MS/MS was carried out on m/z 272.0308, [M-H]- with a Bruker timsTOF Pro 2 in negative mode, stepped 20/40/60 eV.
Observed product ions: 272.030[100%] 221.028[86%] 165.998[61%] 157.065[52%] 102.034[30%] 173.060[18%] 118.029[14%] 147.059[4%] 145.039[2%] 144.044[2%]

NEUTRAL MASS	273.0384
PRECURSOR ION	C10H8F2N3O2S-
FRAGMENTS	221.028 C9H7N3O2S-; 157.065 C9H7N3-
FORMULA	C10H9F2N3O2S
RDBE	7
GROUPS	benzene ring
SMILES	O=S(=O)(c1ccc(Cn2cncn2)cc1)C(F)F
